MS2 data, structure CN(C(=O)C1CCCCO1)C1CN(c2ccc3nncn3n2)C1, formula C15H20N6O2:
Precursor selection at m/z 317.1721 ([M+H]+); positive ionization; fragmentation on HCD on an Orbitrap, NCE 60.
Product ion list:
43.0177:7 57.0696:12 67.0539:15 72.0440:10 84.0440:6 85.0644:45 98.0597:5 121.0506:23 121.0757:7 148.0615:100 174.0775:13 176.0931:7
